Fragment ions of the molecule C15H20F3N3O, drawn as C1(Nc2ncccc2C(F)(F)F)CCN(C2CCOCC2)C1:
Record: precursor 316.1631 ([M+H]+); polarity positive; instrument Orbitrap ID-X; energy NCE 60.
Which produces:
70.065 100
82.065 58
55.054 48
187.048 39
67.054 39
110.096 35
215.079 32
57.070 21
43.018 21
84.080 19
167.041 13
201.063 9
